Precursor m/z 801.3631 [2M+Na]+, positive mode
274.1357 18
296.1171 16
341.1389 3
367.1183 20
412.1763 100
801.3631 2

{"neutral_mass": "389.1863", "formula": "C19H24FN5O3", "smiles": "CCNC(=O)NC(=O)C(C)N1CCCC(c2nc(-c3ccc(F)cc3)no2)C1", "instrument": "Bruker timsTOF Pro 2", "collision_energy": "stepped 20/40/60 eV", "ccs": "271.6"}
